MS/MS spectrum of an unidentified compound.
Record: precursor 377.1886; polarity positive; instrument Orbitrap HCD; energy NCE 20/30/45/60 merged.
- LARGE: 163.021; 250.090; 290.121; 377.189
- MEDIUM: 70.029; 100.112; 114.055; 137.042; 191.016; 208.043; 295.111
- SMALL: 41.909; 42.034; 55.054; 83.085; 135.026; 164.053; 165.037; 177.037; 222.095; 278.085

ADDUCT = [M+H]+
NEUTRAL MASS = 376.1821
FRAGMENTS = 290.121 C16H20NO2S+, 250.090 C13H16NO2S+, 163.021 C9H7OS+
FORMULA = C20H28N2O3S
RDBE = 8
GROUPS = amide, morpholine, thiophene
NAME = N-CYCLOHEXYL-2-(MORPHOLINE-4-CARBONYL)-4,5,6,7-TETRAHYDRO-1-BENZOTHIOPHENE-5-CARBOXAMIDE
SMILES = O=C(NC1CCCCC1)C1CCc2sc(C(=O)N3CCOCC3)cc2C1
